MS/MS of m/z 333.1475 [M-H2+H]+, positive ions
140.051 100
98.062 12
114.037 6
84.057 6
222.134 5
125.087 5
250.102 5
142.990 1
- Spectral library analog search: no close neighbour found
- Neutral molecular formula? C15H19FN6O2
- Assign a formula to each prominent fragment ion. 222.134 C10H16N5O+, 140.051 C7H7FNO+, 98.062 C5H8NO+, 84.057 C3H6N3+
- Output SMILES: Cc1nnc2n1CC(C(=O)NCCOc1ncccc1F)N(C)C2
- Which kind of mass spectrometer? Bruker timsTOF Pro 2
- Energy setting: 40 eV
- Collision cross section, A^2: 168.9
